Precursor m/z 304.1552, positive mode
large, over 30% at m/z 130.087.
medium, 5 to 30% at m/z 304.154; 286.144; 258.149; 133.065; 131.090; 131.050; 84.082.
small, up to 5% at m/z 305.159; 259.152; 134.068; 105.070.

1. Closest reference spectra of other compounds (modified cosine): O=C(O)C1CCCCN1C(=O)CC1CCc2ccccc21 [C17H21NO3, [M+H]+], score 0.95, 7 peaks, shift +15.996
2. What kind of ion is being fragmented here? [M+H]+
3. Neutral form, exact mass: 303.1471
4. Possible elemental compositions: C12H24F3NO2S (-0.2 ppm), C8H23FN5O4P (+2.5 ppm), C17H21NO4 (+2.9 ppm), C7H20ClF2N9 (-6.3 ppm), C10H18FN7O3 (+7.9 ppm); 23 CHNOPSFCl formulas within 10 ppm
5. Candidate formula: C17H21NO4
6. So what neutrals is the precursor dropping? H2O (water) to 286.144; CH2O2 (formic acid (or H2O + CO)) to 258.149
7. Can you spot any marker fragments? 84.082 = tetrahydropyridinium (piperidine type)
8. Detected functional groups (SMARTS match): carboxylic acid; amide; benzene ring; piperidine
9. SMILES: O=C(O)C1CCCCN1C(=O)CC1CCOc2ccccc21
10. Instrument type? Bruker timsTOF Pro 2
11. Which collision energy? 20 eV
